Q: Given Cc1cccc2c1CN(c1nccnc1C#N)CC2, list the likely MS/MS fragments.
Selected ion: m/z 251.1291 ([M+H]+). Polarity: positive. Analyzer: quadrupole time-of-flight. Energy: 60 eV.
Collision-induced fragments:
m/z 79.029 | I 0.636
m/z 91.054 | I 0.939
m/z 106.040 | I 0.369
m/z 115.054 | I 1.000
m/z 127.054 | I 0.337
m/z 128.062 | I 0.640
m/z 129.069 | I 0.336
m/z 130.066 | I 0.536
m/z 131.073 | I 0.392
m/z 181.077 | I 0.289
m/z 234.091 | I 0.279
m/z 235.098 | I 0.323
